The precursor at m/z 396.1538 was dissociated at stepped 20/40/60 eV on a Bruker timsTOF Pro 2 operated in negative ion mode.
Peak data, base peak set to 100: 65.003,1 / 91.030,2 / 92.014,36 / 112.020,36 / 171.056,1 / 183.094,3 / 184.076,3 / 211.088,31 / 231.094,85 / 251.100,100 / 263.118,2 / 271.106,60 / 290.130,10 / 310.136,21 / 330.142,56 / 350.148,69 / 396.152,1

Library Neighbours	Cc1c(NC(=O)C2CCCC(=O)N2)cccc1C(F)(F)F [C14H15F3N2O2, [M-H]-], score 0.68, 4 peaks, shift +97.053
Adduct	[M+HCOO]-
Candidate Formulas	C18H20F3N3O (-0.7 ppm), C9H23F2N5O7 (-2.7 ppm), C11H17F4N9 (+3.7 ppm), C15H24ClF2N3O2 (+8.8 ppm), C13H21N9OS (-9.6 ppm); 51 CHNOPSFCl formulas within 10 ppm
Formula	C18H20F3N3O
Fragments	350.148 C18H19F3N3O-; 330.142 C18H18F2N3O-; 271.106 C13H14F3N2O-; 251.100 C13H13F2N2O-; 231.094 C13H12FN2O-
Smiles	O=C(NCc1ccc[nH]1)C1CN(Cc2ccccc2)CC1C(F)(F)F
Name	(3S,4S)-1-benzyl-N-[(1H-pyrrol-2-yl)methyl]-4-(trifluoromethyl)pyrrolidine-3-carboxamide
